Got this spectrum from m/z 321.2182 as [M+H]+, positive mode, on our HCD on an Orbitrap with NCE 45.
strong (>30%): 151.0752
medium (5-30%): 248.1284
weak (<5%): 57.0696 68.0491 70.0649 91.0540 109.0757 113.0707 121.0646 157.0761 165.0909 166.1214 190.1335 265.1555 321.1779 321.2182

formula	C18H28N2O3
fragments	248.1284 C14H18NO3+, 165.0909 C10H13O2+, 151.0752 C9H11O2+
groups	amide; methoxy; tertiary amine; benzene ring; pyrrolidine
smiles	COc1cc(CN2CCC(C(=O)NC(C)(C)C)C2)cc(OC)c1
name	N-tert-butyl-1-[(3,5-dimethoxyphenyl)methyl]pyrrolidine-3-carboxamide
